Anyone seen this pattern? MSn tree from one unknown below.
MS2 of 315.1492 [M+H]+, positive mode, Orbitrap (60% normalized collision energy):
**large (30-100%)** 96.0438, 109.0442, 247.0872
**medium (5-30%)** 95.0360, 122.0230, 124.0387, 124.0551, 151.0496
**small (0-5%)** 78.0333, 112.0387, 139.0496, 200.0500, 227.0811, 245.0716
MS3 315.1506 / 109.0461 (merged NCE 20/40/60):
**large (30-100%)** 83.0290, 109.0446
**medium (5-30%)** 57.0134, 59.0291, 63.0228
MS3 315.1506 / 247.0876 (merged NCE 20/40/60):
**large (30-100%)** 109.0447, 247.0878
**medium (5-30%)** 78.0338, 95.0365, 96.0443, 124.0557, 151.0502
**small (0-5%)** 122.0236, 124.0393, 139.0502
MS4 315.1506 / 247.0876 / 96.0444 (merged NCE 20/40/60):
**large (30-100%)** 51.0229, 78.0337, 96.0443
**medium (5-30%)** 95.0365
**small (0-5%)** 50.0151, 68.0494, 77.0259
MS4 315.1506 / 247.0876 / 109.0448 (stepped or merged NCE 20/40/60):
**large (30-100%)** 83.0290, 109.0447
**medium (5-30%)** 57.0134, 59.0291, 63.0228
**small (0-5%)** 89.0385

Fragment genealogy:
C18H20FN2O2+, minus C5H8 gives C13H12FN2O2+, minus C8H6FNO gives C5H6NO+
C18H20FN2O2+, minus C5H8 gives C13H12FN2O2+, minus C6H6N2O2 gives C7H6F+
What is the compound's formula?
C18H19FN2O2
Connectivity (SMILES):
C(=O)(NCc1ccc(F)cc1)c1ccnc(OC2CCCC2)c1
